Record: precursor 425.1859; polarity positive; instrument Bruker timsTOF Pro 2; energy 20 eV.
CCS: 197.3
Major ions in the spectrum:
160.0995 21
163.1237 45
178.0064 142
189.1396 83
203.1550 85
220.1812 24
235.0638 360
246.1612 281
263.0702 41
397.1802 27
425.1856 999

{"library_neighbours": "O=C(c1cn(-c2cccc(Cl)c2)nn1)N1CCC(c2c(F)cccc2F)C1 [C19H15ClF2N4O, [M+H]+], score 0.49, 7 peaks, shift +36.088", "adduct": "[M+H]+", "formula": "C22H25ClN6O", "smiles": "CC(CNC(=O)c1cnnn1-c1ccccc1Cl)N1CCN(c2ccccc2)CC1"}
